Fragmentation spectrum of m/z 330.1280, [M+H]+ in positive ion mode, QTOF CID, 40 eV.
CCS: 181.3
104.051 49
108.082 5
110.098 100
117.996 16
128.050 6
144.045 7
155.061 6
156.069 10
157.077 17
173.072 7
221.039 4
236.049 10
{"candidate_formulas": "C17H19N3O2S (+2.8 ppm), C14H18ClF2N5 (-3.5 ppm), C22H19NS (-9.4 ppm); 53 CHNOPSFCl formulas within 10 ppm", "formula": "C17H19N3O2S", "smiles": "O=S(=O)(c1cnc(-c2ccccc2)nc1)N1CCCC2(CC2)C1"}
